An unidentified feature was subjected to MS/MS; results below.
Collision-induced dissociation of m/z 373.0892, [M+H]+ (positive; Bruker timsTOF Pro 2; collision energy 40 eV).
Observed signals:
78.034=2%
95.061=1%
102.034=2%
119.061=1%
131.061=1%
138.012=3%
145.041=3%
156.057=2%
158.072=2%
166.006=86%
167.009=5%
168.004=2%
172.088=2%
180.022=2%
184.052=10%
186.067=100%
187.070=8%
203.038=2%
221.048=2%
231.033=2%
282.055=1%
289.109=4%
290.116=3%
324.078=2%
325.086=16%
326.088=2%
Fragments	325.086 C17H14ClN4O+; 290.116 C17H14N4O+; 289.109 C17H13N4O+; 186.067 C10H8N3O+
Formula	C18H17ClN4OS
Groups	amide, thioether, benzene ring, pyridine, pyrazole, aryl chloride
Smiles	CSCc1cc(NC(=O)c2cnn(-c3ccccn3)c2C)ccc1Cl
